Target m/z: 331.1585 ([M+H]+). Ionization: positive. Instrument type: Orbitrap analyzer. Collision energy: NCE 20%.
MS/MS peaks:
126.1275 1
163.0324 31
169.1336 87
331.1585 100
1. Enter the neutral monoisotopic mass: 330.1514
2. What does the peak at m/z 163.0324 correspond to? C8H7N2S+
3. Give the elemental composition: C17H22N4OS
4. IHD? 9
5. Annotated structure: CCN1CCC(CNC(=O)c2nc(-c3ccccc3)ns2)CC1
